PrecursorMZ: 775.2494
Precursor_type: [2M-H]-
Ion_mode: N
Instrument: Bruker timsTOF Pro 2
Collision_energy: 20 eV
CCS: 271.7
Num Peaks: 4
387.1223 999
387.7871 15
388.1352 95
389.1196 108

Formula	C19H21ClN4O3
